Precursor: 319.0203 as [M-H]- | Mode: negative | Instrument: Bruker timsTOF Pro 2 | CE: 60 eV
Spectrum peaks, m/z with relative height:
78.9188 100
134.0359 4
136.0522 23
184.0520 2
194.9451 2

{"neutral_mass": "320.0273", "formula": "C13H13BrN4O", "fragments": "136.0522 C6H6N3O-, 134.0359 C6H4N3O-, 78.9188 Br-", "smiles": "O=C(c1c[nH]nn1)N1CCCC1c1cccc(Br)c1"}
